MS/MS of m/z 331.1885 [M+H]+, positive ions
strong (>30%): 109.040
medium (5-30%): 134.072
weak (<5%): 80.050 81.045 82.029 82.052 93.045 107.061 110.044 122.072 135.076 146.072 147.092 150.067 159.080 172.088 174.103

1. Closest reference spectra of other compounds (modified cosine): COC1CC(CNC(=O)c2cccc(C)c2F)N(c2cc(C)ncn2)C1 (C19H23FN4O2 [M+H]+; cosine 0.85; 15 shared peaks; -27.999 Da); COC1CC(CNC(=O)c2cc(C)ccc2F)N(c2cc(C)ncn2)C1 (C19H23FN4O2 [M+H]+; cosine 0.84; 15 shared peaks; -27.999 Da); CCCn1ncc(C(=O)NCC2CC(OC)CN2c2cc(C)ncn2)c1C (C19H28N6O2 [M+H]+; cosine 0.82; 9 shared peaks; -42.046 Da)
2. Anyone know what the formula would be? C16H22N6O2
3. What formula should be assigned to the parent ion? C16H23N6O2+
4. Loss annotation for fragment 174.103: C6H11N3O2
5. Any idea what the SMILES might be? C1C(OC)CN(c2cc(C)ncn2)C1CNC(=O)c1cnn(C)c1
6. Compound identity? N-{[(2S,4S)-4-methoxy-1-(6-methylpyrimidin-4-yl)pyrrolidin-2-yl]methyl}-1-methyl-1H-pyrazole-4-carboxamide
7. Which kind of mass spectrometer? Bruker timsTOF Pro 2
8. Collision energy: 60 eV
9. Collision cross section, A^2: 180.0
